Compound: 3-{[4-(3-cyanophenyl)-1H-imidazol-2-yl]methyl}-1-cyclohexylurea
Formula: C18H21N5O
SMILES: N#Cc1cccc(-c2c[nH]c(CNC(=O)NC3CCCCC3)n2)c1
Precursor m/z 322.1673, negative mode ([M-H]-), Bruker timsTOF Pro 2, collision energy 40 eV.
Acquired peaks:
168.057 7
181.065 31
197.083 100
Ion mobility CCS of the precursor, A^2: 182.3
